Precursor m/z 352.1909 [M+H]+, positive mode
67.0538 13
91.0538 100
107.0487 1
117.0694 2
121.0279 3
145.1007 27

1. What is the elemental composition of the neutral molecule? C22H25NO3
2. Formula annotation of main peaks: 145.1007 C11H13+; 91.0538 C7H7+; 67.0538 C5H7+
3. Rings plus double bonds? 11
4. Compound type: Benzene and substituted derivatives / Phenylacetamides
5. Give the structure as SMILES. C1CCCC1(C(=O)NC(C)C1COc2ccccc2O1)c1ccccc1
6. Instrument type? Orbitrap ID-X
7. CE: NCE 60
